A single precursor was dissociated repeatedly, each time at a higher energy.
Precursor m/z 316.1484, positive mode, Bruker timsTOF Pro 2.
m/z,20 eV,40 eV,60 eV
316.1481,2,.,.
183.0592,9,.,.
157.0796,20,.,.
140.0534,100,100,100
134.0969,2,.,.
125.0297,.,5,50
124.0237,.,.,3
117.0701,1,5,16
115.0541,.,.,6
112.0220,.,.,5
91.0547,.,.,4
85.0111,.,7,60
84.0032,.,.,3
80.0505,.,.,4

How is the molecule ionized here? [M+H]+. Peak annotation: 157.0796 C7H13N2S+; 140.0534 C7H10NS+; 125.0297 C6H7NS+; 117.0701 C9H9+. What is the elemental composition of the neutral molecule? C17H21N3OS. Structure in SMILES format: c12ccccc1CC(NC(=O)NC(C)c1csc(CC)n1)C2. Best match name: 1-(2,3-dihydro-1H-inden-2-yl)-3-[1-(2-ethyl-1,3-thiazol-4-yl)ethyl]urea.
